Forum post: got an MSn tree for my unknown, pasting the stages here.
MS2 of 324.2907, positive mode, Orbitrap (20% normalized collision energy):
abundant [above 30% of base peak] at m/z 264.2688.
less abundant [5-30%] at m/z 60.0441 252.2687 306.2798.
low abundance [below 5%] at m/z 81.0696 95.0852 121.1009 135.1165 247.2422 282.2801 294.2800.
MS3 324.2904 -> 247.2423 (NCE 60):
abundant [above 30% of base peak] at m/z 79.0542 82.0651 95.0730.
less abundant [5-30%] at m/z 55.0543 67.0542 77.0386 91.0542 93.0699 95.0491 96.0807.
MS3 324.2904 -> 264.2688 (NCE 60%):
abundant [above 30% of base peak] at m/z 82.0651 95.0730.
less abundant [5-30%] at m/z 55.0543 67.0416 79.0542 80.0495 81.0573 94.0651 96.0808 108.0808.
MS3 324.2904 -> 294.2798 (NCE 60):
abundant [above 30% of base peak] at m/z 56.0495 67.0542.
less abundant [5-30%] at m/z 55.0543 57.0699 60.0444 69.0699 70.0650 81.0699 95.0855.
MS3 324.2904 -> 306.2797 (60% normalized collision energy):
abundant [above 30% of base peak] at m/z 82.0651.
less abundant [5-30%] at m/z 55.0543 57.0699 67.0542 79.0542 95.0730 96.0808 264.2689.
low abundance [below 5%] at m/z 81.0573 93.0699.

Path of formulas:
C20H38NO2+ -(C2H7NO2)-> C18H31+
C20H38NO2+ -(C2H4O2)-> C18H34N+
C20H38NO2+ -(CH2O)-> C19H36NO+
C20H38NO2+ -(H2O)-> C20H36NO+
{"adduct": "[M+H-H2O]+", "formula": "C20H39NO3", "name": "N-acetylsphingosine", "smiles": "CCCCCCCCCCCCCC=CC(O)C(CO)NC(C)=O"}
